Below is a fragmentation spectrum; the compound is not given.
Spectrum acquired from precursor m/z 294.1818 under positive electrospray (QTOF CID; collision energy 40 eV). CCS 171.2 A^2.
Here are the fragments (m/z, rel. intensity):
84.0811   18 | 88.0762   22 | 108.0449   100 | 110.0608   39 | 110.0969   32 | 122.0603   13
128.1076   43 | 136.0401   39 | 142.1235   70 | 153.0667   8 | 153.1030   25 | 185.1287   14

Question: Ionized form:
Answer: [M+H]+
Question: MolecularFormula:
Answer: C15H23N3O3
Question: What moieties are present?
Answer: amide; methoxy; tertiary amine; pyridine; pyrrolidine
Question: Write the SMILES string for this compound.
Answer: O=C(NCC1CCCN1CCOC)c1cccc(=O)n1C
